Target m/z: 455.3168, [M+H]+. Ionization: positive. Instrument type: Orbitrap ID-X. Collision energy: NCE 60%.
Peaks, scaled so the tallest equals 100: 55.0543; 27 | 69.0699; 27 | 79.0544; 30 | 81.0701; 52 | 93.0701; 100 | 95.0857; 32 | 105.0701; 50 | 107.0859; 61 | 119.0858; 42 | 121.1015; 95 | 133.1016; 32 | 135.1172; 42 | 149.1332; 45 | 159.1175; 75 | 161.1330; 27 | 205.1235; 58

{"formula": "C29H42O4", "fragments": "205.1235 C13H17O2+; 159.1175 C12H15+; 121.1015 C9H13+; 107.0859 C8H11+; 93.0701 C7H9+", "class": "Steroids and steroid derivatives", "np_class": "Terpenoids > Steroids > Ergostane steroids", "smiles": "C=C(CCC(C)C1CCC2C3=C(C(=O)CC21C)C1(C)CCC(=O)C(C)C1CC3)C(C)C(=O)O", "name": "Antcin A"}
